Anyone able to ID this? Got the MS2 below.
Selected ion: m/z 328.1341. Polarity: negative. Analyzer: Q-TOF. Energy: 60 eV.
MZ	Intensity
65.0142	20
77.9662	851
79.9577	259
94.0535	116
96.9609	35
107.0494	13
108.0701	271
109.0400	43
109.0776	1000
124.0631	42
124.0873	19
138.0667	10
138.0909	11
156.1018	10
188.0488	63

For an [M-H]- ion, the uncharged species has mass 328.1341 + 1.0073 = 329.1414 Da.
10 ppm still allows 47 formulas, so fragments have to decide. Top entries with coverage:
C13H21FN5O2P -1.0 ppm, 89%
C14H23N3O4S +1.4 ppm, 100%
C11H24FN3O5S -2.1 ppm, 97%
C12H28NO5PS -3.7 ppm, 99%
C12H26ClFN3O2P -6.5 ppm, 97%
Fragment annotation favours C14H23N3O4S, with a +1.4 ppm error and RDBE of 5.
Going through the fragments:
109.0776 C6H9N2-, loss of C8H13NO4S
108.0701 C6H8N2-, loss of C8H14NO4S
94.0535 C5H6N2-, loss of C9H16NO4S
79.9577 O3S-, loss of C14H22N3O
77.9662 NO2S-, loss of C14H22N2O2
Annotated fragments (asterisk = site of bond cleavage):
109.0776 *c1c[nH]c(C(C)C)n1
108.0701 *c1c[nH]c(C(C)C)n1
77.9662 *NS(*)(=O)=O
This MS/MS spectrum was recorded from C(=O)(O)C1CCCCCC1NS(=O)(=O)c1c[nH]c(C(C)C)n1, which has the formula C14H23N3O4S.
